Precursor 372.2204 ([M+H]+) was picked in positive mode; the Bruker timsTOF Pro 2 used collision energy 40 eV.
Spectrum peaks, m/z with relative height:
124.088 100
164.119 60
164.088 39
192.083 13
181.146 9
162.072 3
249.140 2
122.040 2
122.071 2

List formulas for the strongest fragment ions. 192.083 C11H11FNO+; 164.088 C10H11FN+
Deduce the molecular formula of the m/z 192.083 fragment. C11H11FNO+
Which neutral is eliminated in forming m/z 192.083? C9H16N4
Which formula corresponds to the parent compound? C20H26FN5O
Connectivity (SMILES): CC(C)(NC(=O)C1CCN(c2ccccc2F)C1)c1nnc2n1CCCC2
